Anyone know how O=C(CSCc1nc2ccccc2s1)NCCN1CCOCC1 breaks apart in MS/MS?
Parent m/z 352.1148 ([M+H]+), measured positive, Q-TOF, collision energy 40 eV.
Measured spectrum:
s (30-100%) at m/z 179.9942 [C8H6NS2+]; 116.0170 [C4H6NOS+]; 203.0857.
m (5-30%) at m/z 86.0606 [C4H8NO+]; 118.0326 [C4H8NOS+]; 100.0764 [C5H10NO+]; 114.0918 [C6H12NO+]; 148.0221 [C8H6NS+]; 88.0765 [C4H10NO+]; 150.0378 [C8H8NS+]; 194.0101 [C9H8NS2+]; 136.0225 [C7H6NS+].
CCS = 174.8
